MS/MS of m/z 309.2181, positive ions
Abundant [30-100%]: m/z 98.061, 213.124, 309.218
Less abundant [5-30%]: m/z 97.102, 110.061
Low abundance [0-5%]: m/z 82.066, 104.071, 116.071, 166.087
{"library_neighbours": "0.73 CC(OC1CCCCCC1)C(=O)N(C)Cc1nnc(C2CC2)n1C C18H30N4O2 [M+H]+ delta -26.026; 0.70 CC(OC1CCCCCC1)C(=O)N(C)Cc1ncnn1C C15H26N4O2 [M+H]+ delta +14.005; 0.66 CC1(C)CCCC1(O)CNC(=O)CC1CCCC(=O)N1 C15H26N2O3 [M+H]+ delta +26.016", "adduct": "[M+H]+", "formula": "C17H28N2O3", "smiles": "CCC(OC1CCCC(C)C1)C(=O)NCc1c(C)noc1C", "instrument": "Bruker timsTOF Pro 2", "collision_energy": "20/40/60 eV combined", "ccs": "183.7"}
